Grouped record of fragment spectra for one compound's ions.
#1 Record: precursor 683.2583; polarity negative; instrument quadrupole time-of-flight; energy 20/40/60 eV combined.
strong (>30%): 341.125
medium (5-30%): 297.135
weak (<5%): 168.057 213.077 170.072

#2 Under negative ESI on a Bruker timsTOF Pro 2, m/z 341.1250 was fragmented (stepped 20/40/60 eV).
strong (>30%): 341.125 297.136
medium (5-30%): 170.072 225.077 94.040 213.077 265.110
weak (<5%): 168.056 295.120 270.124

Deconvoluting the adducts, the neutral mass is 342.1328 from 683.2583 as [2M-H]-, 342.1323 from 341.1250 as [M-H]-.
Q: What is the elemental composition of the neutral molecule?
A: C17H18N4O4
Q: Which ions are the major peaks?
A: from the [M-H]- precursor, 297.136 C16H17N4O2-; 225.077 C12H9N4O-; 213.077 C11H9N4O-; 170.072 C10H8N3-; 94.040 C4H4N3-
Q: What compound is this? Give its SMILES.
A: COC1(C(=O)O)CCN(C(=O)c2cccc(Nc3cnccn3)c2)C1
